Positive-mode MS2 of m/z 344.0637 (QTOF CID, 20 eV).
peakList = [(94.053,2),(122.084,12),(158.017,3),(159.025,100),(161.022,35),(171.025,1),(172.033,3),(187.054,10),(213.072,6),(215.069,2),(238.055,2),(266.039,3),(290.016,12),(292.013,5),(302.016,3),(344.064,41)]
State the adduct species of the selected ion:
[M+H]+
MolecularFormula:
C14H15ClFN3O2S
Which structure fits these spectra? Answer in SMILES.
Cc1cc(F)cc(Cl)c1NS(=O)(=O)c1ccnn1C1CCC1
